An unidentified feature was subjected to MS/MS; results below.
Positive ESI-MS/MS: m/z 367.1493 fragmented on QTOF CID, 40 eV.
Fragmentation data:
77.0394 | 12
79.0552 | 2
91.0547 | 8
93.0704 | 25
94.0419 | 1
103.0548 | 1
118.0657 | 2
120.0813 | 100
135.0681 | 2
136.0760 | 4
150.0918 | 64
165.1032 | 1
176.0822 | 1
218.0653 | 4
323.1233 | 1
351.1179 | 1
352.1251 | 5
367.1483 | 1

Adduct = [M+H]+
Fragments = 352.1251 C15H15F3N6O+, 218.0653 C7H7F3N5+, 150.0918 C9H12NO+, 136.0760 C8H10NO+, 120.0813 C8H10N+, 91.0547 C7H7+
Formula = C16H17F3N6O
Smiles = COc1c(C)cnc(CN(C)c2cc(C(F)(F)F)nc3ncnn23)c1C
